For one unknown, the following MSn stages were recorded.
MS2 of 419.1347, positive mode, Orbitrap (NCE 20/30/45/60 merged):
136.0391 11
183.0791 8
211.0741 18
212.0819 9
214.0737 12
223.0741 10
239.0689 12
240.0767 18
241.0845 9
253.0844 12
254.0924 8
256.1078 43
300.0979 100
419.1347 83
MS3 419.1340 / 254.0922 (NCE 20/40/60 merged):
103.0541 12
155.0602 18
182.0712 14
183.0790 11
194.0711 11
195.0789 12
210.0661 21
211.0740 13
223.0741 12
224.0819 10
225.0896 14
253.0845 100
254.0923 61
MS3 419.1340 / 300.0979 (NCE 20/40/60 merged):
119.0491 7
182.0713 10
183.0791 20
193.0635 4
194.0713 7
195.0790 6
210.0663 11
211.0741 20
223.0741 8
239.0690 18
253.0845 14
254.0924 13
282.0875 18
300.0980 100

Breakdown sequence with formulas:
C22H19N4O5+, minus C8H7NO3 gives C14H12N3O2+
1. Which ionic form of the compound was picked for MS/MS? [M+H]+
2. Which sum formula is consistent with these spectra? C22H18N4O5
3. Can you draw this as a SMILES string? COc1ccc(-c2ccnc3cc(C(=O)Nc4ccc5c(c4)OCO5)nn23)cc1OC
4. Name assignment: N-(2H-1,3-BENZODIOXOL-5-YL)-7-(3,4-DIMETHOXYPHENYL)PYRAZOLO[1,5-A]PYRIMIDINE-2-CARBOXAMIDE
